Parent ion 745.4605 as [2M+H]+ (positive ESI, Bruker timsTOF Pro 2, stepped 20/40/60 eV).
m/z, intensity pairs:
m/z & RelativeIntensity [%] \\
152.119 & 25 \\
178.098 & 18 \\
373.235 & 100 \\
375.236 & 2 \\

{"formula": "C19H28N6O2", "fragments": "373.235 C19H29N6O2+, 178.098 C9H12N3O+, 152.119 C8H14N3+", "smiles": "CC(NC(=O)N1CCCC(c2ncc[nH]2)C1)c1nc(C2CCCCC2)no1", "name": "N-[1-(3-cyclohexyl-1,2,4-oxadiazol-5-yl)ethyl]-3-(1H-imidazol-2-yl)piperidine-1-carboxamide"}
